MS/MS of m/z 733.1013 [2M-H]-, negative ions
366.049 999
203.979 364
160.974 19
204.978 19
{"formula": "C16H17NO5S2", "smiles": "CC(CNC(=O)c1ccc(S(C)(=O)=O)s1)(C(=O)O)c1ccccc1", "instrument": "Bruker timsTOF Pro 2", "collision_energy": "20/40/60 eV combined", "ccs": "248.4"}
